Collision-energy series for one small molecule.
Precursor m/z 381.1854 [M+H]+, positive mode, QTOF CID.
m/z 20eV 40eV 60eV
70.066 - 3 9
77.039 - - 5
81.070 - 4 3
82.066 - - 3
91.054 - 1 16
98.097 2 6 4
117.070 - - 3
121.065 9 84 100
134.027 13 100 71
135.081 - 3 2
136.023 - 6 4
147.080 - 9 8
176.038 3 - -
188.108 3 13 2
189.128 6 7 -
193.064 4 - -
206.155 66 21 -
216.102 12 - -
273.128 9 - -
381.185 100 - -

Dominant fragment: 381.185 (C19H29N2O4S+) at low energy, 121.065 (C8H9O+) at high energy.
Question: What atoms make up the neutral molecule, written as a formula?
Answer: C19H28N2O4S
Question: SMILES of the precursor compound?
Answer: COc1ccc(C2CCCCCN2C(=O)CCN2CCCS2(=O)=O)cc1
Question: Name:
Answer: 2-{3-[2-(4-methoxyphenyl)azepan-1-yl]-3-oxopropyl}-1lambda6,2-thiazolidine-1,1-dione
